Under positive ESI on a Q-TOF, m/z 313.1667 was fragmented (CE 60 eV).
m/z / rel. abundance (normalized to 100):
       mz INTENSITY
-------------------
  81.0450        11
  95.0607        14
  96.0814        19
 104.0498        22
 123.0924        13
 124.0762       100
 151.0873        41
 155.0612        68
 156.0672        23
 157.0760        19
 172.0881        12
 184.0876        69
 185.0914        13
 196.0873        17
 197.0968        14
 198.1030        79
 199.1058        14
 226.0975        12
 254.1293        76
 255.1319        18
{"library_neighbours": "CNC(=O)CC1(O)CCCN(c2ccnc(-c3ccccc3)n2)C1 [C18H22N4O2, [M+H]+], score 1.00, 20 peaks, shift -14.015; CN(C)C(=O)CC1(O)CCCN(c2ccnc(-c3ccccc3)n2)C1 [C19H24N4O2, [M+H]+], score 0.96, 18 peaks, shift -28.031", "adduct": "[M+H]+", "candidate_formulas": "C10H20N10S (+0.4 ppm), C14H21FN4O3 (-1.1 ppm), C17H20N4O2 (+2.6 ppm), C9H24N6O4S (+4.6 ppm), C13H26ClFN2O3 (-7.0 ppm); 31 CHNOPSFCl formulas within 10 ppm", "formula": "C17H20N4O2", "fragments": "254.1293 C15H16N3O+, 198.1030 C12H12N3+, 196.0873 C12H10N3+, 184.0876 C11H10N3+, 157.0760 C10H9N2+, 155.0612 C10H7N2+, 124.0762 C7H10NO+, 96.0814 C6H10N+", "rdbe": "10", "groups": "amide, alcohol, benzene ring, piperidine, pyrimidine", "smiles": "NC(=O)CC1(O)CCCN(c2ccnc(-c3ccccc3)n2)C1"}
